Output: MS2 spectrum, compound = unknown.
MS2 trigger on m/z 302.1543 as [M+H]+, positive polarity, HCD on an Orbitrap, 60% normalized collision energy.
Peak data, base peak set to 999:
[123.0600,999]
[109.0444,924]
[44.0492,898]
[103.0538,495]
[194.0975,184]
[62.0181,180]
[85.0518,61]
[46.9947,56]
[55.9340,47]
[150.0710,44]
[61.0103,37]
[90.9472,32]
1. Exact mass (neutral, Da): 301.1478
2. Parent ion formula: C18H21FNO2+
3. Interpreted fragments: 194.0975 C11H13FNO+, 123.0600 C8H8F+, 109.0444 C7H6F+, 103.0538 C8H7+, 44.0492 C2H6N+
4. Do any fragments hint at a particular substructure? 109.0444 = fluorobenzyl
5. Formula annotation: C18H20FNO2
6. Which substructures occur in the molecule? amide; benzene ring; aryl fluoride
7. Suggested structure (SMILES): Cc1ccc(OCCNC(=O)CCc2ccccc2F)cc1
